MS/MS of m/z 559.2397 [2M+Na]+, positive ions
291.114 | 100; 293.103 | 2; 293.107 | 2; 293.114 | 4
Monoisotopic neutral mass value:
268.1245
What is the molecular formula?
C13H20N2O2S
Looking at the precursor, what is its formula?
C26H40N4NaO4S2+
Which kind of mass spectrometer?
Bruker timsTOF Pro 2
Which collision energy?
20 eV
Collision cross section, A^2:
237.0
